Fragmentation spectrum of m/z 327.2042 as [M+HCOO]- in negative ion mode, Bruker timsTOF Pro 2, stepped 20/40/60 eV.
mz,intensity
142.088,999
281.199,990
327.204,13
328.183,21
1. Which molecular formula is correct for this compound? C14H26N4O2
2. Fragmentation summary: 281.199 C14H25N4O2-; 142.088 C7H12NO2-
3. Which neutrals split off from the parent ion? CH2O2 (formic acid from the adduct) to 281.199
4. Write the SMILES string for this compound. CC(C)Cn1cc(NC(=O)NC(CO)C(C)(C)C)cn1
